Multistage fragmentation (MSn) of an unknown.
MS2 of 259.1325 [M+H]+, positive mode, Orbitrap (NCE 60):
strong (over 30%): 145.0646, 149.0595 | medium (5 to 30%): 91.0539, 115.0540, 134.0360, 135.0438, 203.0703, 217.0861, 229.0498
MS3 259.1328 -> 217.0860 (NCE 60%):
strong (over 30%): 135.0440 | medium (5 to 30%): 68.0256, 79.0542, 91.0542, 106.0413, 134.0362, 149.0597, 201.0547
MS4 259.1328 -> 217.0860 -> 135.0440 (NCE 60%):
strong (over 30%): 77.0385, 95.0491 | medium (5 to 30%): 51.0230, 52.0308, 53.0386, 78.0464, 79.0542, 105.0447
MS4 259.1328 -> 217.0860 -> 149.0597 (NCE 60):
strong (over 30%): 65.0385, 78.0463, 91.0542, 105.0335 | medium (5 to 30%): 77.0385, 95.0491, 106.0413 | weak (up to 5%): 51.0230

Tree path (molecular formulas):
C16H19O3+ -(C3H6)-> C13H13O3+ -(C4H4O)-> C9H9O2+
{"formula": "C16H18O3", "smiles": "C=CC(C)(C)c1c(OC)oc2cccc(C)c2c1=O"}
